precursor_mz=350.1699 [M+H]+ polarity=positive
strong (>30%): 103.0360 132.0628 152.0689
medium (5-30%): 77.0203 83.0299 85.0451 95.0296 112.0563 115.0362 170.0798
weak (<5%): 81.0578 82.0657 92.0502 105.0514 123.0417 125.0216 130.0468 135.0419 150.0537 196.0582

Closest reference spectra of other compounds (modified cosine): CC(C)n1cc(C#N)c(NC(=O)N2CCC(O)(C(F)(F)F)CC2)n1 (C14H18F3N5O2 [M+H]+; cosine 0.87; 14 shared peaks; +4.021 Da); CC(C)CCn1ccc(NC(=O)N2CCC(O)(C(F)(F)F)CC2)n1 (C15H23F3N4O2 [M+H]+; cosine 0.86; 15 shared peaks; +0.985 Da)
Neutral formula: C15H22F3N3O3
What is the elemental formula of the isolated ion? C15H23F3N3O3+
Fragment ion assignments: 152.0689 C6H9F3N+; 132.0628 C6H8F2N+; 103.0360 C5H5F2+
rdbe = 5
Functional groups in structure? alcohol, urea, piperidine, trifluoromethyl
Compound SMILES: Cc1noc(C)c1CCCNC(=O)N1CCC(O)(C(F)(F)F)CC1
What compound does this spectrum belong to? N-[3-(3,5-dimethyl-1,2-oxazol-4-yl)propyl]-4-hydroxy-4-(trifluoromethyl)piperidine-1-carboxamide
MS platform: Bruker timsTOF Pro 2
Energy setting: 60 eV
CCS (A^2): 174.6
